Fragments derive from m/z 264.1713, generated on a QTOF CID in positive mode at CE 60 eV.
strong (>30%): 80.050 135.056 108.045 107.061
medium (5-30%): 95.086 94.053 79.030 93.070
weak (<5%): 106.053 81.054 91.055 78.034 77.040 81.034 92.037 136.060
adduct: [M+H]+
formula: C14H21N3O2
smiles: C(=O)(NCC1CCCCC1O)c1cncnc1CC
